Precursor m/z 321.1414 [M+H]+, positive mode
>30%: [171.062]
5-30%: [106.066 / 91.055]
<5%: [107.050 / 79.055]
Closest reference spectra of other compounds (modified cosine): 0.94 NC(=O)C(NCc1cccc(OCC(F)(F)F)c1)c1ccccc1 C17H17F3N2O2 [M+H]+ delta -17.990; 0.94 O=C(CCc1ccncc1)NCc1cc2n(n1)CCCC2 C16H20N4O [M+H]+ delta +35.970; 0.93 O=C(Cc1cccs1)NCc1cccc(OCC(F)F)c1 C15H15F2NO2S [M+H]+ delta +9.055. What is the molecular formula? C17H18F2N2O2. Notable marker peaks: 91.055 = benzyl/tropylium. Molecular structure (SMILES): NC(=O)C(NCc1cccc(OCC(F)F)c1)c1ccccc1. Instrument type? Bruker timsTOF Pro 2. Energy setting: 40 eV. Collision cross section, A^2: 174.8.
